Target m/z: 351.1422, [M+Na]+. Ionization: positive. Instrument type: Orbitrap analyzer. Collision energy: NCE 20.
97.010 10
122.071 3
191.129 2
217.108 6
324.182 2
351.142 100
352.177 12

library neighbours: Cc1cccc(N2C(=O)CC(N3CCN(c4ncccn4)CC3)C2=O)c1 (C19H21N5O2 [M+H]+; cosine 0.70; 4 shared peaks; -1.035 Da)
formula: C17H20N4O3
groups: amide, pyridine, piperidine, pyrimidine
smiles: Cn1cccc(C(=O)N2CCC(COc3ncccn3)CC2)c1=O
